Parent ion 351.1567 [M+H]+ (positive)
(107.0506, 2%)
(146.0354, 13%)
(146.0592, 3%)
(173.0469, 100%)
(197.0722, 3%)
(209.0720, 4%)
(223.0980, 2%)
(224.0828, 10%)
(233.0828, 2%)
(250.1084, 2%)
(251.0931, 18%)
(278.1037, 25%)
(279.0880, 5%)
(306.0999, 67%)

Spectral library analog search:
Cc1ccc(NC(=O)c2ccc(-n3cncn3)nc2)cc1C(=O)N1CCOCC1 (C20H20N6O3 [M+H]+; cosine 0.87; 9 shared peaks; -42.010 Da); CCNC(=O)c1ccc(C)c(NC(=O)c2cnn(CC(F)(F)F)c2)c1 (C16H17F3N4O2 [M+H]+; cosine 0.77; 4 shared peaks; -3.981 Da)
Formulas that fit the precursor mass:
C18H18N6O2 (+0.9 ppm), C15H22ClF3N4 (+2.6 ppm), C17H22N2O6 (+4.7 ppm), C10H25ClF2N6OS (+7.7 ppm), C16H28Cl2N2O2 (-9.6 ppm); 71 CHNOPSFCl formulas within 10 ppm
Suggest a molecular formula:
C18H18N6O2
Main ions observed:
306.0999 C16H12N5O2+, 278.1037 C15H12N5O+, 173.0469 C8H5N4O+
Note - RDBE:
13
What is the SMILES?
c1cc(-n2cncn2)ncc1C(=O)Nc1cc(C(=O)NCC)ccc1C
Compound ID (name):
N-[5-(ethylcarbamoyl)-2-methylphenyl]-6-(1H-1,2,4-triazol-1-yl)pyridine-3-carboxamide
Instrument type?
Bruker timsTOF Pro 2
Collision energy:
40 eV
Collision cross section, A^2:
193.2
